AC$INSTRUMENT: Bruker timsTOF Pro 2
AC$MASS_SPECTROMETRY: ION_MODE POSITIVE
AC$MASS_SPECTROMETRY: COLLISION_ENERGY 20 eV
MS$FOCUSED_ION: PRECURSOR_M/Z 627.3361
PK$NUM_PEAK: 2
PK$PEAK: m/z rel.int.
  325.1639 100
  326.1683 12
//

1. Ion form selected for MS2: [2M+Na]+
2. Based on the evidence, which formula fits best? C16H22N4O2
3. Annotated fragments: 325.1639 C16H22N4NaO2+
